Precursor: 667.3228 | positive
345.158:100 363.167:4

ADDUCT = [2M+Na]+
FORMULA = C20H22N2O2
PRECURSOR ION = C40H44N4NaO4+
FRAGMENTS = 345.158 C20H22N2NaO2+
INSTRUMENT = Bruker timsTOF Pro 2
COLLISION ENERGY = 20/40/60 eV combined
CCS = 270.1
